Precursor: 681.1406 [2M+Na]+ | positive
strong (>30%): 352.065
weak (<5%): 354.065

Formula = C14H19NO4S2
Fragments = 352.065 C14H19NNaO4S2+
Instrument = Bruker timsTOF Pro 2
Collision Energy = 20 eV
Ccs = 252.5
